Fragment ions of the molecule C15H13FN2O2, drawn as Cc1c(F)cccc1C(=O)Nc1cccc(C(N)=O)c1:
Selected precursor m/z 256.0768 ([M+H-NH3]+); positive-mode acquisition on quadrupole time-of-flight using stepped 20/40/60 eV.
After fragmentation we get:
mass 83.0292; rel 23 | mass 89.0386; rel 3; assignment C7H5+ | mass 109.0451; rel 82; assignment C7H6F+ | mass 137.0401; rel 100; assignment C8H6FO+ | mass 200.0873; rel 4; assignment C13H11FN+ | mass 213.0600; rel 5; assignment C13H8FNO+ | mass 228.0826; rel 10; assignment C14H11FNO+ | mass 256.0773; rel 58; assignment C15H11FNO2+
Collision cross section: 159.1
